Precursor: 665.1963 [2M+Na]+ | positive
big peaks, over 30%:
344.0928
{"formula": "C14H13F2N5O2", "precursor_ion": "C28H26F4N10NaO4+", "instrument": "Bruker timsTOF Pro 2", "collision_energy": "40 eV", "ccs": "230.3"}
